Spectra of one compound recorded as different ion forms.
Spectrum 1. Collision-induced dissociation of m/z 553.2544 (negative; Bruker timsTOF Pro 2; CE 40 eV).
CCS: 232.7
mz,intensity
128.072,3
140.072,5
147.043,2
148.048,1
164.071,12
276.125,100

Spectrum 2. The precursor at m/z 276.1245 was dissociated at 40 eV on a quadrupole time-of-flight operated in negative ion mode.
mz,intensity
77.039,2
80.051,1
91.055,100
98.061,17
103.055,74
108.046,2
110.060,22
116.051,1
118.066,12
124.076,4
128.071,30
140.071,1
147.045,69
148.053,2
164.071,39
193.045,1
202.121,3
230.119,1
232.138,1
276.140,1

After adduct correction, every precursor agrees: 277.1308 from 553.2544 as [2M-H]-; 277.1318 from 276.1245 as [M-H]-.
Chemical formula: C15H19NO4
Fragment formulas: from the [M-H]- precursor, 164.071 C9H10NO2-, 147.045 C9H7O2-, 128.071 C6H10NO2-, 103.055 C8H7-, 91.055 C7H7-
SMILES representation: O=C(NC(Cc1ccccc1)C(=O)O)C1CCOCC1
